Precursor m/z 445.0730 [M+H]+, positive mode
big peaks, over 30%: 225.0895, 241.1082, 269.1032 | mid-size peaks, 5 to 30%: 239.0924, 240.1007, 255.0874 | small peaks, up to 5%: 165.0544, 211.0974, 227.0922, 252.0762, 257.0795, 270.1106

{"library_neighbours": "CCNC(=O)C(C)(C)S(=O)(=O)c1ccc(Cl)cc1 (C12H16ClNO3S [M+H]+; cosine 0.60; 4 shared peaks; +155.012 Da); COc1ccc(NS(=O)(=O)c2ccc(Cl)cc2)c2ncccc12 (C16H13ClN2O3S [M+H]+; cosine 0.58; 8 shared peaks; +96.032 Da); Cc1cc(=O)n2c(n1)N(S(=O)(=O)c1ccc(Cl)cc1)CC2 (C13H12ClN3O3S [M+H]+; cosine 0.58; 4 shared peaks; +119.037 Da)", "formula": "C20H17ClN4O4S", "fragments": "269.1032 C14H13N4O2+, 255.0874 C13H11N4O2+, 241.1082 C13H13N4O+", "groups": "methoxy; aniline nitrogen; sulfonamide; benzene ring; imidazole; aryl chloride", "smiles": "c1(Cl)ccccc1S(=O)(=O)Nc1cc(-c2cn3nc(OC)ccc3n2)ccc1OC", "instrument": "Orbitrap ID-X", "collision_energy": "NCE 60"}
